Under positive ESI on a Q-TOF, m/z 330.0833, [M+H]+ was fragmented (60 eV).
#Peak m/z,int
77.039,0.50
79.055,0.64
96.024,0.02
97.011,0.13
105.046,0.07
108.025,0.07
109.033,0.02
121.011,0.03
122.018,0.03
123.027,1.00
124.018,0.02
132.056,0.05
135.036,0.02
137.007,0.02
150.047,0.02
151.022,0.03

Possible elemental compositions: C14H17ClFN3OS (-1.4 ppm), C9H14F3N5O3S (-2.8 ppm), C15H12FN5OS (+4.1 ppm); 71 CHNOPSFCl formulas within 10 ppm
Candidate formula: C15H12FN5OS
Major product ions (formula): 108.025 C6H3FN+
SMILES: O=C(Nc1cc(-n2cnnn2)ccc1F)c1sccc1C1CC1
State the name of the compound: 3-cyclopropyl-N-[2-fluoro-5-(1H-1,2,3,4-tetrazol-1-yl)phenyl]thiophene-2-carboxamide
